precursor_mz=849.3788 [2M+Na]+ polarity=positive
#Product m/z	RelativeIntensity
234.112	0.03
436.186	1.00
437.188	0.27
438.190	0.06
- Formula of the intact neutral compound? C22H27N3O5
- Candidate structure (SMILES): COc1ccccc1C(=O)NC(C(=O)N1CCN(C(=O)c2ccco2)CC1)C(C)C
- Instrument: Bruker timsTOF Pro 2
- Which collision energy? stepped 20/40/60 eV
- Collision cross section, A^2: 277.9
